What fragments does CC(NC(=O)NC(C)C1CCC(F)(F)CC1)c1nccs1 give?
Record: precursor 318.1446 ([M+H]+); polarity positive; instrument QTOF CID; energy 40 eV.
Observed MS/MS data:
86.0062 (64), 112.0220 (999), 127.0924 (22), 129.0487 (55)
Ion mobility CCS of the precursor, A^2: 175.2
